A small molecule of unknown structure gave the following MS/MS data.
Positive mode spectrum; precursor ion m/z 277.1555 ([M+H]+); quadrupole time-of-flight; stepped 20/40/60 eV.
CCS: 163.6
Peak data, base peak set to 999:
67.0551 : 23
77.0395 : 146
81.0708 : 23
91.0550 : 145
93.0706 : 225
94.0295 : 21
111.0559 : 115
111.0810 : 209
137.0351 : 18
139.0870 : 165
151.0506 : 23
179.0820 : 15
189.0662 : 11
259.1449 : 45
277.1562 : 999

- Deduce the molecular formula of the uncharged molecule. C15H20N2O3
- Best-matching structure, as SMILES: CCOc1cccnc1NC(=O)C1OCC2CCCC21
